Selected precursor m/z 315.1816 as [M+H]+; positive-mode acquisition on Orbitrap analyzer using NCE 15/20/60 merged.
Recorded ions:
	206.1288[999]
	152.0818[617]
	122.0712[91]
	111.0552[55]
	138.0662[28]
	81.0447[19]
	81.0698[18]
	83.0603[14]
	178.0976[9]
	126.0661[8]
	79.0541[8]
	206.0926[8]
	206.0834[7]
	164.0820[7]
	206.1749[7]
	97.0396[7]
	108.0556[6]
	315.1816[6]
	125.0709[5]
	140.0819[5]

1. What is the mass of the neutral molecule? 314.1743
2. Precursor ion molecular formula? C17H23N4O2+
3. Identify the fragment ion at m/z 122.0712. C6H8N3+
4. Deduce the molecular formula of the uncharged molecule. C17H22N4O2
5. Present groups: methoxy; aniline nitrogen; pyridine; piperidine
6. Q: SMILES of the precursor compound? COc1nccnc1N1CCCC(COc2ccnc(C)c2)C1
7. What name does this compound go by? 2-methoxy-3-(3-{[(2-methylpyridin-4-yl)oxy]methyl}piperidin-1-yl)pyrazine
